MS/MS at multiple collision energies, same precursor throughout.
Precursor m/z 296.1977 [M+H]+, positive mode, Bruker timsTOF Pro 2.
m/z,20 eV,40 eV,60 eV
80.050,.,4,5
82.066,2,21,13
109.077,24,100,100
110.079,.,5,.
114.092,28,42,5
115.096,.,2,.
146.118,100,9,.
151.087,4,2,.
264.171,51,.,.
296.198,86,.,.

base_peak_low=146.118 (C7H16NO2+); base_peak_high=109.077 (C6H9N2+)
Question: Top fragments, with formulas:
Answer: 264.171 C14H22N3O2+, 146.118 C7H16NO2+, 114.092 C6H12NO+, 109.077 C6H9N2+, 82.066 C5H8N+
Question: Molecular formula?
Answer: C15H25N3O3
Question: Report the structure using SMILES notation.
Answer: COCC1CC(OC)CN1C(=O)CCc1cnn(C)c1C
